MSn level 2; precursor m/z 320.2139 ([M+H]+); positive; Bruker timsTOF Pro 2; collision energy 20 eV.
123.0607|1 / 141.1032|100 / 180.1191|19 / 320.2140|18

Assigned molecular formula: C18H26FN3O. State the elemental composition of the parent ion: C18H27FN3O+. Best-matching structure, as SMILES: O=C(NCCC1CCCN1)N(CCc1ccc(F)cc1)C1CC1.
